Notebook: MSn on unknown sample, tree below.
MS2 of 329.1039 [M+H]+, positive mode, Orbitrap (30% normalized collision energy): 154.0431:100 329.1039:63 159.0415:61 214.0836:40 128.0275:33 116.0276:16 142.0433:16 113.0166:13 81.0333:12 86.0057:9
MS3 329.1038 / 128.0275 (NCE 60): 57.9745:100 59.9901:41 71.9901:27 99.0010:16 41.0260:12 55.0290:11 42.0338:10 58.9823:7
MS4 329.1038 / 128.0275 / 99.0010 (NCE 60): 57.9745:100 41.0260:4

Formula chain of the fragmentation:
C14H16F3N4S+, minus C10H10F3N gives C4H6N3S+, minus CH3N gives C3H3N2S+
formula: C14H15F3N4S
smiles: Cc1nnc(N2CC(NCc3cccc(C(F)(F)F)c3)C2)s1
